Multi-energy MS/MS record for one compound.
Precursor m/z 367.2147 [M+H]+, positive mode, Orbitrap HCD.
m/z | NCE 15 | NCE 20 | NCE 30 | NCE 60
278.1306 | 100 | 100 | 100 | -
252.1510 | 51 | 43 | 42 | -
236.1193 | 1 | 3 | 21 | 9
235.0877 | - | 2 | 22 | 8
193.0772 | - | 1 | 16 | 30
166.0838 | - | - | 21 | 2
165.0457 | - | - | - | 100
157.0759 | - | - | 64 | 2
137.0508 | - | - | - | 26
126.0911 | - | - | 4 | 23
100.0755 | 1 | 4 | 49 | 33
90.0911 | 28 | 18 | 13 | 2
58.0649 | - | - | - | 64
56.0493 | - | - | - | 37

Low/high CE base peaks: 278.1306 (C14H17FN3O2+) / 165.0457 (C8H6FN2O+).
- For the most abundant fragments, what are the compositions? 278.1306 C14H17FN3O2+, 252.1510 C13H19FN3O+, 236.1193 C12H15FN3O+, 235.0877 C12H12FN2O2+, 193.0772 C10H10FN2O+, 165.0457 C8H6FN2O+, 157.0759 C10H9N2+, 137.0508 C7H6FN2+
- Deduce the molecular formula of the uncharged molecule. C18H27FN4O3
- Output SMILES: CC(=O)N1CCCN(c2ccc(F)cc2NC(=O)NC(C)(C)CO)CC1
